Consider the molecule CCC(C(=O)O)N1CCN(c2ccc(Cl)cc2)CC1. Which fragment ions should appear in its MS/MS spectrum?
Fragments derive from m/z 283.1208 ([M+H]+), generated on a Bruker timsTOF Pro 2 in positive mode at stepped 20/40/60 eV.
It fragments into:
98.097 27
118.066 31
119.073 20
138.011 24
154.042 100
166.042 24
237.116 97
283.122 99
